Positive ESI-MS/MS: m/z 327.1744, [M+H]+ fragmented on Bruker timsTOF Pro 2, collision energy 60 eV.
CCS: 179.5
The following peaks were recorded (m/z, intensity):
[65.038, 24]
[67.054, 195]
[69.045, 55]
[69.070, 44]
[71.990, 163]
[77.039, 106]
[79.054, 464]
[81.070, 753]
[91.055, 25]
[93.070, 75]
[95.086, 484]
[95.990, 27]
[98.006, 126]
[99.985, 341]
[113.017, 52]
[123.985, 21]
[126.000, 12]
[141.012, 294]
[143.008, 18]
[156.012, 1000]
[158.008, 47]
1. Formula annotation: C16H26N2O3S
2. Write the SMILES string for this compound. COCc1nc(C(=O)NC(C(C)C)C2(CO)CCCC2)cs1
3. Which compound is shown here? N-{1-[1-(hydroxymethyl)cyclopentyl]-2-methylpropyl}-2-(methoxymethyl)-1,3-thiazole-4-carboxamide
